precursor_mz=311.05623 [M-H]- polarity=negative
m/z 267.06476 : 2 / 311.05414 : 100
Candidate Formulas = C17H12O6 (+0.4 ppm), C8H14F2N6OS2 (-1.1 ppm), C12H21ClO3S2 (+4.6 ppm), C10H10ClFN8O (-4.8 ppm); 36 CHNOPSFCl formulas within 5 ppm
Formula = C17H12O6
Groups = carboxylic acid, phenol, benzene ring
Name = KS IV
Smiles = O=C(O)c1cc(-c2ccc(O)c(O)c2)c2cc(O)c(O)cc2c1
Instrument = Orbitrap ID-X
Collision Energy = NCE 20
